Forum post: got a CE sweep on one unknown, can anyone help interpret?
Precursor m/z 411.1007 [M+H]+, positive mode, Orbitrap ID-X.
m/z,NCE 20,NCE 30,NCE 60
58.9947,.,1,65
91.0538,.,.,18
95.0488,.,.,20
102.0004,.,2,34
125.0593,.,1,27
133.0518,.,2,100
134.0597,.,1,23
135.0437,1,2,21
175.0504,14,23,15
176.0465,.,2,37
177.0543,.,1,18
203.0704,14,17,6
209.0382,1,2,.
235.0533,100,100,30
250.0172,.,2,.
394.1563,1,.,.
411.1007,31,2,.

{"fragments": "235.0533 C11H11N2O2S+, 203.0704 C12H11O3+, 177.0543 C10H9O3+, 176.0465 C10H8O3+, 175.0504 C9H7N2O2+, 135.0437 C8H7O2+, 95.0488 C6H7O+, 91.0538 C7H7+", "formula": "C21H18N2O5S", "smiles": "COc1cccc(-c2nnc(SCCOc3ccc4c(C)cc(=O)oc4c3)o2)c1"}
